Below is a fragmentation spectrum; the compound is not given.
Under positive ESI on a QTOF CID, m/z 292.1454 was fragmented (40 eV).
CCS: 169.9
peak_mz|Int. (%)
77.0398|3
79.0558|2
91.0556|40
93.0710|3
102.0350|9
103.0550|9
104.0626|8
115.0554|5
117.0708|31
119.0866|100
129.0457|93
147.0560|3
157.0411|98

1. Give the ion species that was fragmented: [M+H]+
2. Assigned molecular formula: C18H17N3O
3. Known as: N-[2-(4-methylphenyl)ethyl]quinoxaline-6-carboxamide
4. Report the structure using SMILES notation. Cc1ccc(CCNC(=O)c2ccc3nccnc3c2)cc1
